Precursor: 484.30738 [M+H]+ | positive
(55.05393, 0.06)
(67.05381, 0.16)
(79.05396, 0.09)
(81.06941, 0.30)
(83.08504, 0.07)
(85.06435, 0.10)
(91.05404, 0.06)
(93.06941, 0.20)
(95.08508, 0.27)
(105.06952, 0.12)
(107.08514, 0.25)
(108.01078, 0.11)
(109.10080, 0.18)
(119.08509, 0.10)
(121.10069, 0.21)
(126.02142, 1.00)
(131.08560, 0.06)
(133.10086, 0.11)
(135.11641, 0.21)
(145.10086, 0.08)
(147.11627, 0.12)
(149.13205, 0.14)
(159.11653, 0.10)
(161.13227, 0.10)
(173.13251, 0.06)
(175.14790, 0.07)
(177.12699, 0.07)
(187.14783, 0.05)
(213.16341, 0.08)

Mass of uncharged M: 483.3018. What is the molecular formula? C26H45NO5S. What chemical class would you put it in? Lipids and lipid-like molecules > Steroids and steroid derivatives. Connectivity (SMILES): CC(CCC(=O)NCCS(=O)(=O)O)C1CCC2C3CCC4CC(O)CCC4(C)C3CCC12C. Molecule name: Taurolithocholic acid. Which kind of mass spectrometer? Orbitrap ID-X. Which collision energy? NCE 60.
